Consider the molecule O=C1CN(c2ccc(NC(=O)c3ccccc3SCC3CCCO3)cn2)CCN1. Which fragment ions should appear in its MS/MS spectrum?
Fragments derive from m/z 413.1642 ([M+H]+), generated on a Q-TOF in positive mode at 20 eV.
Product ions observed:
87.0446; 418 | 135.0268; 58 [C8H7S+] | 137.0061; 194 [C7H5OS+] | 203.0534; 48 [C12H11OS+] | 221.0634; 96 [C12H13O2S+] | 299.0962; 24 [C15H15N4OS+] | 327.0912; 151 [C16H15N4O2S+] | 385.1686; 125 [C20H25N4O2S+] | 413.1652; 999 [C21H25N4O3S+]
Ion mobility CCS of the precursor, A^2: 205.4
